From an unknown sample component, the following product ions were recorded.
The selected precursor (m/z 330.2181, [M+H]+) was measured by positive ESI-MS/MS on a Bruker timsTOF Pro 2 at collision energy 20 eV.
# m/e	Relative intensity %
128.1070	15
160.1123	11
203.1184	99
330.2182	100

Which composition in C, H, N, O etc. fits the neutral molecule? C19H27N3O2. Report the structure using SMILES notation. O=C(NC1CCCN(c2ccccc2)C1)N1CCC2(CCOC2)C1.
